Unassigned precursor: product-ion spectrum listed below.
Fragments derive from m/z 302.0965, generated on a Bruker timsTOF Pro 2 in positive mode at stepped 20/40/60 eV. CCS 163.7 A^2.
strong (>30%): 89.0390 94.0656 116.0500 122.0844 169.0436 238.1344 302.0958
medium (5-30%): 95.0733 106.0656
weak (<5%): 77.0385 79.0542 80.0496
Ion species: [M+H]+. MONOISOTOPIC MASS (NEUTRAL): 301.0885. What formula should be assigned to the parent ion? C15H16N3O2S+. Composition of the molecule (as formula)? C15H15N3O2S. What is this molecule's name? 1-(4-cyanophenyl)-N-(4,6-dimethylpyridin-2-yl)methanesulfonamide. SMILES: Cc1cc(C)nc(NS(=O)(=O)Cc2ccc(C#N)cc2)c1.
